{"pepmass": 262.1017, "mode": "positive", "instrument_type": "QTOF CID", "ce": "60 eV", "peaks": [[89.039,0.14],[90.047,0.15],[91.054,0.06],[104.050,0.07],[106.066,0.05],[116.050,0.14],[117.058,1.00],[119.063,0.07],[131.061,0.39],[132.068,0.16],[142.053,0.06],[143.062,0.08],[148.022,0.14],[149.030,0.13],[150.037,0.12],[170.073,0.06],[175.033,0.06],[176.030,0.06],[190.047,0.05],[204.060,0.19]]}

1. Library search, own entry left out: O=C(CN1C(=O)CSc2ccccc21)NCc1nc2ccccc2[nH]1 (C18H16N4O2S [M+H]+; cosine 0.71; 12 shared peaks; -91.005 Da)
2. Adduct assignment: [M+H]+
3. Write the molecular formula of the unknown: C13H15N3OS
4. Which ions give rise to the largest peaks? 204.060 C10H10N3S+; 175.033 C9H7N2S+
5. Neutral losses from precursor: C4H9NO (morpholine) to 175.033
6. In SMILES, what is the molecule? Cc1ncccc1-c1csc(N2CCOCC2)n1
